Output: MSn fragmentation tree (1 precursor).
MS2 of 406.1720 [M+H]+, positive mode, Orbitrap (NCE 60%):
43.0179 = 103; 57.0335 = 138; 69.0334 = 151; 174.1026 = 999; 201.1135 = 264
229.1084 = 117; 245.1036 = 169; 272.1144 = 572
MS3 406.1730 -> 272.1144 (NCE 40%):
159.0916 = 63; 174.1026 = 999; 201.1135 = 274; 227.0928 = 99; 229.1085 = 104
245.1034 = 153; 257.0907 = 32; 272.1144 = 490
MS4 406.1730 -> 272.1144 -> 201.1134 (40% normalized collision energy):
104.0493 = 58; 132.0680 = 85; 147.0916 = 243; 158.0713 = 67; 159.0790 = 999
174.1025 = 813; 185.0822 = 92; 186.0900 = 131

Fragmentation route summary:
C18H24N5O6+ -(C5H10O4)-> C13H14N5O2+
Q: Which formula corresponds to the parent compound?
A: C18H23N5O6
Q: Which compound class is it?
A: Organoheterocyclic compounds > Pteridines and derivatives
Q: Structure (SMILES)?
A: Cc1cc2nc3c(=O)[nH]c(=O)nc-3n(CC(O)C(O)C(O)CO)c2cc1N(C)C
Q: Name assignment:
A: Roseoflavin
